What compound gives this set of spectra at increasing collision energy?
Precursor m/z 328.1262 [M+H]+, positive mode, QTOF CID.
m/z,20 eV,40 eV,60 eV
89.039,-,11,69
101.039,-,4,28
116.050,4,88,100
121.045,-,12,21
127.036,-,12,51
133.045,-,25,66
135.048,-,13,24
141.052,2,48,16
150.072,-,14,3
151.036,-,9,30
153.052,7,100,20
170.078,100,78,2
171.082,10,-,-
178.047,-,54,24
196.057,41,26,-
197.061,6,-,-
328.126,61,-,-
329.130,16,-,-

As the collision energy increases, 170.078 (C9H10F2N+) gives way to 116.050 (C8H6N+) as the dominant ion.
Q: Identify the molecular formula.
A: C18H15F2N3O
Q: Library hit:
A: N-[(3-cyanophenyl)methyl]-5,8-difluoro-1,2,3,4-tetrahydroisoquinoline-2-carboxamide
Q: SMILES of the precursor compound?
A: N#Cc1cccc(CNC(=O)N2CCc3c(F)ccc(F)c3C2)c1
